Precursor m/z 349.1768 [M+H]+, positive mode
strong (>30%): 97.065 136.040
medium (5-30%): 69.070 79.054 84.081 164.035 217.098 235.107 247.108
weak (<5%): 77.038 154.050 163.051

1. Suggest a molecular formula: C18H24N2O5
2. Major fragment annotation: 217.098 C12H13N2O2+; 164.035 C8H6NO3+; 136.040 C7H6NO2+; 97.065 C6H9O+; 79.054 C6H7+
3. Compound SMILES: COC(=O)c1ccc(C(=O)N2CC(C)(C)OC3(CCCOC3)C2)nc1
4. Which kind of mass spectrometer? Bruker timsTOF Pro 2
5. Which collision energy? 40 eV
6. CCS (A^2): 181.2
